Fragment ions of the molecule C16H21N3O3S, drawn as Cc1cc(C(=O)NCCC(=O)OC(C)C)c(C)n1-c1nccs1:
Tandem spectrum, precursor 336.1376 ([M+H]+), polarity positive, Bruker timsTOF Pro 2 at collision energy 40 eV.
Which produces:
Peak	mz	abundance	ion
1	133.0771	2.4	C8H9N2+
2	136.0220	2.3
3	150.0382	2.3
4	164.0176	4.4
5	177.0490	10.8	C9H9N2S+
6	205.0440	100.0	C10H9N2OS+
7	207.0396	5.1
CCS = 183.9
